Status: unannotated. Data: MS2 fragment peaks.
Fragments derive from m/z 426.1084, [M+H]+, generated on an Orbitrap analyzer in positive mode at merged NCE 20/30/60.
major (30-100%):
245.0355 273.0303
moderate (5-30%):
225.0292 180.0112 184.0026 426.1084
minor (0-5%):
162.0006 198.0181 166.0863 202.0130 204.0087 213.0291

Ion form [M+H]+; neutral M computed as 426.1084 - 1.0073 = 425.1011.
Of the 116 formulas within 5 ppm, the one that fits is C19H18F3N3O3S (-2.3 ppm, RDBE 11).
Working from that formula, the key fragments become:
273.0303 C11H8F3N2OS+, loss of C8H11NO2
245.0355 C10H8F3N2S+, loss of C9H11NO3
225.0292 C10H7F2N2S+, loss of C9H12FNO3
184.0026 C8H4F2NS+, loss of C11H15FN2O3
All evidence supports C19H18F3N3O3S with the connectivity COc1ccc(OC)c(NC(=O)CN(C)c2nc3c(C(F)(F)F)cccc3s2)c1.
